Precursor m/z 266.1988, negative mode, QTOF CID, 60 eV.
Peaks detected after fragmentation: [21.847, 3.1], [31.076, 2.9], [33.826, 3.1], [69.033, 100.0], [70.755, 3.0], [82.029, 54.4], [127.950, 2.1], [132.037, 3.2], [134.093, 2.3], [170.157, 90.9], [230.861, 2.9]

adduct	[M-H]-
formula	C13H25N5O
smiles	CC(C)CC(=O)N(CCc1nn[nH]n1)CC(C)(C)C
name	N-(2,2-dimethylpropyl)-3-methyl-N-[2-(2H-1,2,3,4-tetrazol-5-yl)ethyl]butanamide
